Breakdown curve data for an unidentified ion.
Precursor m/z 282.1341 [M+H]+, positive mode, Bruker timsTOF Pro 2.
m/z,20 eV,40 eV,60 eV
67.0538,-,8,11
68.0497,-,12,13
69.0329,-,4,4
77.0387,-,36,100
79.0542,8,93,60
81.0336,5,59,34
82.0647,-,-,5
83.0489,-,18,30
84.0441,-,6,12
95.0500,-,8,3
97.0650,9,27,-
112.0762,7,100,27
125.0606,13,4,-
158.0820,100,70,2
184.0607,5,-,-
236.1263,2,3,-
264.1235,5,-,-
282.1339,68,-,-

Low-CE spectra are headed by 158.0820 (C7H12NO3+); high-CE spectra are headed by 77.0387 (C6H5+).
Composition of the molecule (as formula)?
C14H19NO5
Tentative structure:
O=C(C1CC2CCC1O2)N1CC2CCOC2(C(=O)O)C1
